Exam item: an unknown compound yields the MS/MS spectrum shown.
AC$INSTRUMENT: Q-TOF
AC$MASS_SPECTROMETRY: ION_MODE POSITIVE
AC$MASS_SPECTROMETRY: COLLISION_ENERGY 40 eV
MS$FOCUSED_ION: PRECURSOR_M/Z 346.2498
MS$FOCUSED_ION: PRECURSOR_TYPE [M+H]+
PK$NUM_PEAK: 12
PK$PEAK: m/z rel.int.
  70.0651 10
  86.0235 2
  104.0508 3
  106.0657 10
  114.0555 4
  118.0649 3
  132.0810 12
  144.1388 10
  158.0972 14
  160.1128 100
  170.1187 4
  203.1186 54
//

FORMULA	C20H31N3O2
GROUPS	aniline nitrogen; urea; benzene ring; piperidine; pyrrolidine
SMILES	CC(C)COC1CCN(C(=O)NC2CCN(c3ccccc3)CC2)C1
